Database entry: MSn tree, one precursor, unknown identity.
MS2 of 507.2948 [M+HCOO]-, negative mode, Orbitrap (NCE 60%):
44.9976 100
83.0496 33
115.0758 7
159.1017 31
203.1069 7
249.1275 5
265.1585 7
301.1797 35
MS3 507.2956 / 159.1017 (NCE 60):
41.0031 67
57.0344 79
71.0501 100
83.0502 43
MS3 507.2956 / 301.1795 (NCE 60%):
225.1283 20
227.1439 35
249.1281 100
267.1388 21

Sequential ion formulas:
C28H43O8-, minus C20H28O5 gives C8H15O3-
C28H43O8-, minus C9H18O5 gives C19H25O3-
Suggest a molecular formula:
C27H42O6
Based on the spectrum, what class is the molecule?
Lipids and lipid-like molecules / Steroids and steroid derivatives
Anyone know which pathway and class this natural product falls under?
Terpenoids; Steroids; Ecdysteroids
What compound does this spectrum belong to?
Podecdysone B
Any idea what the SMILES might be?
CC(C)(O)CCC(O)C(C)(O)C1CC=C2C3=C(CCC21C)C1(C)CC(O)C(O)CC1C(=O)C3
Where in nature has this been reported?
Niedenzuella multiglandulosa
